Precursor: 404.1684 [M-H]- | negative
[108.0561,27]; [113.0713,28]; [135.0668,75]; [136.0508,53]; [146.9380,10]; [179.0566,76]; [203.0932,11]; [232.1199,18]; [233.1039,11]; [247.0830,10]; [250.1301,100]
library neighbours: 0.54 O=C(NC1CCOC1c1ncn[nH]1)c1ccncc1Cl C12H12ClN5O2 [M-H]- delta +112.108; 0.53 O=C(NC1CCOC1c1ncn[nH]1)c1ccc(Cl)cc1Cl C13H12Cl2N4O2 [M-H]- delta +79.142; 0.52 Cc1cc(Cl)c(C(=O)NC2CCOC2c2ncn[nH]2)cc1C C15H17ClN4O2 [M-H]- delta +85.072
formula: C17H23N7O5
fragments: 250.1301 C11H16N5O2-; 247.0830 C11H11N4O3-; 233.1039 C11H13N4O2-; 232.1199 C11H14N5O-; 203.0932 C10H11N4O-; 179.0566 C7H7N4O2-; 113.0713 C5H9N2O-; 108.0561 C5H6N3-
class: Amino acids, peptides, and analogues
smiles: CN1C(=O)CC(C(=O)NC(Cc2cnc[nH]2)C(=O)N2CCCC2C(N)=O)NC1=O
name: Taltirelin
instrument: Orbitrap ID-X
collision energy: NCE 30
